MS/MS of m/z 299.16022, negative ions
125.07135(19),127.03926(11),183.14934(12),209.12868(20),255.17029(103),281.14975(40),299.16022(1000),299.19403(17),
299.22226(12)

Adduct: [M-H]-
Neutral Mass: 300.1685
Formula: C14H24N2O5
Fragments: 281.14975 C14H21N2O4-; 255.17029 C13H23N2O3-
Groups: carboxylic acid, amide, carbamate, piperidine
Smiles: CCOC(=O)N1CCC(NC(=O)CC(C)CC(=O)O)CC1
Instrument: Orbitrap ID-X
Collision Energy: NCE 20
